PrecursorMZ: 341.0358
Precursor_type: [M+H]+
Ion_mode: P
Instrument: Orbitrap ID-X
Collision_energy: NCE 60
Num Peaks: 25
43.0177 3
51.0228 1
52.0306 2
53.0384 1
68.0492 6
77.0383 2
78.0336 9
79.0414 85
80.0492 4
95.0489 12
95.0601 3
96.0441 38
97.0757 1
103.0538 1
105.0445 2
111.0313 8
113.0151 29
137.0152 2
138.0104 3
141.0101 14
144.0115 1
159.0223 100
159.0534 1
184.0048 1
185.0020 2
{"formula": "C14H13ClN2O4S", "smiles": "O=C(O)CC(NS(=O)(=O)c1cccnc1)c1cccc(Cl)c1"}
